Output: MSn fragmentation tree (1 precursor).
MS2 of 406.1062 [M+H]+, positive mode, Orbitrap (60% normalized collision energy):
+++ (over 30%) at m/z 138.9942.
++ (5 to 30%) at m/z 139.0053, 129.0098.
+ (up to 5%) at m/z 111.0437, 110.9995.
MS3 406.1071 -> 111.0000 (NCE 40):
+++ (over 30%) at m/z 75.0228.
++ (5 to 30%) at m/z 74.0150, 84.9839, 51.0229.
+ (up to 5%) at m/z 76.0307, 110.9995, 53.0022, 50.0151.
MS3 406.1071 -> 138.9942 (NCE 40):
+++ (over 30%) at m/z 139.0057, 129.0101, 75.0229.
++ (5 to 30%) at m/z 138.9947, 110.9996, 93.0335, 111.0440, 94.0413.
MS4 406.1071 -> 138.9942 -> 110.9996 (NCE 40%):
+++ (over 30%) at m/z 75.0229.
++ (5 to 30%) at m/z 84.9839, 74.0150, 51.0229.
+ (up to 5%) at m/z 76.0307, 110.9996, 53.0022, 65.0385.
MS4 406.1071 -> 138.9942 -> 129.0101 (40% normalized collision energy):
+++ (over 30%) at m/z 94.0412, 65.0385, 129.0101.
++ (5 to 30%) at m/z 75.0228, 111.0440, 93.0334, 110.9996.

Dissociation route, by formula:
C21H17ClN5O2+ -(C15H13N5O2)-> C6H4Cl+
C21H17ClN5O2+ -(C14H13N5O)-> C7H4ClO+ -(CO)-> C6H4Cl+
1. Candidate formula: C21H16ClN5O2
2. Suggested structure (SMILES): COCCn1c(NC(=O)c2ccccc2Cl)c(C#N)c2nc3ccccc3nc21
